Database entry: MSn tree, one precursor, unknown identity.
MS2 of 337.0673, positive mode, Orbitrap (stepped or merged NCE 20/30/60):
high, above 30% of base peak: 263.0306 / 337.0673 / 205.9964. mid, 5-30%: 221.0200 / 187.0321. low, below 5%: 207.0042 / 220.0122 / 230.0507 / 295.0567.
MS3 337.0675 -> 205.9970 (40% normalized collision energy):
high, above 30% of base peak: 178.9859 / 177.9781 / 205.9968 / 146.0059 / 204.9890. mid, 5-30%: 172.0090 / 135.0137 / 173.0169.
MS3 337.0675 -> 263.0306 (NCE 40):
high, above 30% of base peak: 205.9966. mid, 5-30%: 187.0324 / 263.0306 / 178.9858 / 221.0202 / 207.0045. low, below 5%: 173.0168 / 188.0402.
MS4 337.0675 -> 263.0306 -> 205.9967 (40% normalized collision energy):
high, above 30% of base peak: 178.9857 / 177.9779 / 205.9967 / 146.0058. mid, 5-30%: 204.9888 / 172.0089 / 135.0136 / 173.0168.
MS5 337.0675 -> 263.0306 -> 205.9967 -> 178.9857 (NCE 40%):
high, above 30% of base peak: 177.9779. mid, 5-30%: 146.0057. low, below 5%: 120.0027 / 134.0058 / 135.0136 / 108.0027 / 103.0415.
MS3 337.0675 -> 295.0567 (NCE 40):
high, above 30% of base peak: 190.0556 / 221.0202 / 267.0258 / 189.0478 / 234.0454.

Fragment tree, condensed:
C15H17N2O3S2+ -(C6H11O3)-> C9H6N2S2+
C15H17N2O3S2+ -(C3H6O2)-> C12H11N2OS2+ -(C3H5O)-> C9H6N2S2+ -(CHN)-> C8H5NS2+
C15H17N2O3S2+ -(C2H2O)-> C13H15N2O2S2+
What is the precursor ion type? [M+H]+
Neutral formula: C15H16N2O3S2
Structure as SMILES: CCOC(=O)C1CCc2sc3ncnc(SCC(C)=O)c3c21
